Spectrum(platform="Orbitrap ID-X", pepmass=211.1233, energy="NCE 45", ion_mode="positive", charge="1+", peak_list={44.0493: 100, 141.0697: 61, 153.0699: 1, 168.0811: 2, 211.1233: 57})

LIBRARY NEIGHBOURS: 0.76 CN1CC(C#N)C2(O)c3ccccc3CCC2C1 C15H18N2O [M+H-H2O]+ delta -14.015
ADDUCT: [M+H]+
NEUTRAL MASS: 210.1157
FORMULA: C14H14N2
FRAGMENTS: 141.0697 C11H9+, 44.0493 C2H6N+
CLASS: Benzenoids > Naphthalenes
NAME: naphazoline
SMILES: c1ccc2c(CC3=NCCN3)cccc2c1
